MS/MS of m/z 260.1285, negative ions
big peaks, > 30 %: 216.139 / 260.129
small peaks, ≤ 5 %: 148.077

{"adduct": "[M-H]-", "formula": "C15H19NO3", "precursor_ion": "C15H18NO3-", "rdbe": "7", "name": "1-(3,5-dimethylbenzoyl)piperidine-3-carboxylic acid", "smiles": "Cc1cc(C)cc(C(=O)N2CCCC(C(=O)O)C2)c1", "instrument": "Orbitrap ID-X", "collision_energy": "NCE 20%"}
